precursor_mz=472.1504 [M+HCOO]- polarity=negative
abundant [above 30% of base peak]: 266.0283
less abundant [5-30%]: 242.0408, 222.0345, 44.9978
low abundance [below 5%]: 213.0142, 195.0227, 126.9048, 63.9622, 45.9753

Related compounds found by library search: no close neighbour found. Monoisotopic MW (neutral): 427.1517. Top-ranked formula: C18H23F6N3S. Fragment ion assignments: 242.0408 C9H6F6N-, 213.0142 C8H3F6-. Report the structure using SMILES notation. CN(C)C1CCCCC1NC(=S)NCc1cc(C(F)(F)F)cc(C(F)(F)F)c1. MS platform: Orbitrap ID-X. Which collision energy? NCE 60%.
